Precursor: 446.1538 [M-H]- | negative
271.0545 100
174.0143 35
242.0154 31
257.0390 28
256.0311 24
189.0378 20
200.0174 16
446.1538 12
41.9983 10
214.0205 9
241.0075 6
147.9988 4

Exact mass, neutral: 447.1617. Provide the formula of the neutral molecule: C25H25N3O3S. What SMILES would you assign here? CCc1cccc(CC)c1NC(=O)Cn1cnc2scc(-c3ccc(OC)cc3)c2c1=O. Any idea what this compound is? N-(2,6-diethylphenyl)-2-(5-(4-methoxyphenyl)-4-oxothieno[2,3-d]pyrimidin-3(4H)-yl)acetamide. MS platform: Orbitrap ID-X, MSn scans merged into one pseudo-MS2. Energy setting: NCE 20/30/40/60 merged.
